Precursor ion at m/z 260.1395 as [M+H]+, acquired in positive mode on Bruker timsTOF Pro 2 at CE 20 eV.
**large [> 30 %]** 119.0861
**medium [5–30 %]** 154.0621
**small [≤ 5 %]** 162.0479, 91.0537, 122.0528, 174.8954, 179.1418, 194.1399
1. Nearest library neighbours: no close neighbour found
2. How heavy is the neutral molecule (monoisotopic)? 259.1321
3. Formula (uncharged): C14H17N3O2
4. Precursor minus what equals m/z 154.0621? C8H10
5. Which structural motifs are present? amide, benzene ring
6. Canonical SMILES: Cc1noc(C(=O)N(C)Cc2c(C)cccc2C)n1
